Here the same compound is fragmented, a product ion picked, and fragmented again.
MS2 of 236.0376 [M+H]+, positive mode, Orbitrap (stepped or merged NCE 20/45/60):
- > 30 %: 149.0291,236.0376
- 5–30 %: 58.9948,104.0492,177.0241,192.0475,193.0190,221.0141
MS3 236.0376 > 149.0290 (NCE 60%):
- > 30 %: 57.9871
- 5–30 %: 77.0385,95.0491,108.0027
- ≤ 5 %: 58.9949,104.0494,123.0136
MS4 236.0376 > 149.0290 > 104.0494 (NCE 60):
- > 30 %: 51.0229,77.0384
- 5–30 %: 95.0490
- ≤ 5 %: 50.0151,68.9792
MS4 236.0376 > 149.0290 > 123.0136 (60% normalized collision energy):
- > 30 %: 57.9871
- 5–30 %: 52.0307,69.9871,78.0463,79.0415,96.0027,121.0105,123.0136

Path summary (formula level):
C11H10NO3S+ -(C3H3O3)-> C8H7NS+ -(CHS)-> C7H6N+
C11H10NO3S+ -(C3H3O3)-> C8H7NS+ -(C2H2)-> C6H5NS+
Neutral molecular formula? C11H9NO3S
Proposed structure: COc1ccc(-c2ncc(C(=O)O)s2)cc1
